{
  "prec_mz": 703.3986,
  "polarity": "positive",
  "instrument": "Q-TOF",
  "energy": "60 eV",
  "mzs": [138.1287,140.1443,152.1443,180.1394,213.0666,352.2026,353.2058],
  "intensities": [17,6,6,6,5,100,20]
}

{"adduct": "[2M+H]+", "formula": "C21H25N3O2", "precursor_ion": "C42H51N6O4+", "fragments": "352.2026 C21H26N3O2+, 180.1394 C11H18NO+, 138.1287 C9H16N+", "smiles": "O=C(Cn1cncc(-c2ccccc2)c1=O)N1CCCC2CCCCC21"}
